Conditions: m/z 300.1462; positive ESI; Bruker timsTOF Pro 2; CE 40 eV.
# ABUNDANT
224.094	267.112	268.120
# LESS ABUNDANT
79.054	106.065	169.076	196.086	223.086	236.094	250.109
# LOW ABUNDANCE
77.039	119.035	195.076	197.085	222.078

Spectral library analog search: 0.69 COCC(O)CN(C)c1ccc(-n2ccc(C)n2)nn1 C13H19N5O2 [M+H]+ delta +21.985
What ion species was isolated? [M+H]+
Formulas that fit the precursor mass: C9H23Cl2N7 (-0.9 ppm), C7H19ClFN9O (+1.4 ppm), C15H17N5O2 (+2.3 ppm), C10H18ClN9 (+5.2 ppm), C12H23F2NO3S (+7.5 ppm); 26 CHNOPSFCl formulas within 10 ppm
Formula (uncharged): C15H17N5O2
Determine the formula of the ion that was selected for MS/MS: C15H18N5O2+
Proposed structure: c1(COC)cccc(Nc2ncnc3c2cnn3CCO)c1
What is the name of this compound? 2-(4-{[3-(methoxymethyl)phenyl]amino}-1H-pyrazolo[3,4-d]pyrimidin-1-yl)ethan-1-ol
